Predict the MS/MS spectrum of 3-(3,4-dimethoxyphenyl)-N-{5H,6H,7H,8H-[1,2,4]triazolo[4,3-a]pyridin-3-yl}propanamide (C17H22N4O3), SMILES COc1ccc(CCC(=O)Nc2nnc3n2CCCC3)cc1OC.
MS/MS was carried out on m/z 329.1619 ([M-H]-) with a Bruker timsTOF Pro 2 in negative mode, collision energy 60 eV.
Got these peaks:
major: m/z 134.0371 [C6H4N3O-]
moderate: m/z 91.0562 [C7H7-] 107.0502 [C7H7O-] 119.0496 [C8H7O-] 135.0671 [C6H7N4-] 137.0826 [C6H9N4-] 147.0443 [C9H7O2-] 149.0607 [C9H9O2-] 159.0329 174.0552 [C10H8NO2-] 177.0782 [C8H9N4O-]
minor: m/z 83.0256
Ion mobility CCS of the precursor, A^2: 184.2
